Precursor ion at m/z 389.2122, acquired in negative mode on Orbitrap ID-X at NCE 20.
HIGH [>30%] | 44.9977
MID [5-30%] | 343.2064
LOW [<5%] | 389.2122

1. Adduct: [M+HCOO]-
2. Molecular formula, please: C17H32N2O3S
3. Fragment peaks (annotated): 343.2064 C17H31N2O3S-
4. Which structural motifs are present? sulfone; urea
5. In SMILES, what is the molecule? N(CC1CCS(=O)(=O)C1)C(=O)NCC1CCC(CCCC)CC1
